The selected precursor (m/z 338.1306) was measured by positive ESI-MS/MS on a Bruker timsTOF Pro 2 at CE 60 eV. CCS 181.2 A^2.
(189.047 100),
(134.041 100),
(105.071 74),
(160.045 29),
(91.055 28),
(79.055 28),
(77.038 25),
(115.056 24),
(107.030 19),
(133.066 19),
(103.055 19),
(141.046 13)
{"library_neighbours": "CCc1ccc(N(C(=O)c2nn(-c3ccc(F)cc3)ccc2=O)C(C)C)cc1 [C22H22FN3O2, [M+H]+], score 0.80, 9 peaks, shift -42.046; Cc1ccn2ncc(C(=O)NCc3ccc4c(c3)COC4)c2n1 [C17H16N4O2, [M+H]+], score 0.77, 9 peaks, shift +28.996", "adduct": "[M+H]+", "formula": "C19H16FN3O2", "diagnostic_ions": "77.038 = phenyl", "smiles": "O=C(NC1c2ccccc2CC1O)c1ccn(-c2ccc(F)cc2)n1"}
